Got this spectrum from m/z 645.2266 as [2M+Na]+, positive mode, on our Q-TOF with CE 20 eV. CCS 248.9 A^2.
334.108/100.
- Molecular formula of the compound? C16H14FN5O
- Annotate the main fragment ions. 334.108 C16H14FN5NaO+
